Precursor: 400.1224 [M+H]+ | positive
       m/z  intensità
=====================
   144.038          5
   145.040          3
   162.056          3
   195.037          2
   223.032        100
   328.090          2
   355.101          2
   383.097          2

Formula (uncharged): C19H15F2N5O3
Product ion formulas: 223.032 C10H5F2N2O2+
Inferred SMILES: NC(=O)N1CCc2ccc(NC(=O)c3ccc(-c4noc(C(F)F)n4)cc3)cc21
Which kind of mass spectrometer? Bruker timsTOF Pro 2
Energy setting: 40 eV
CCS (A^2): 202.5
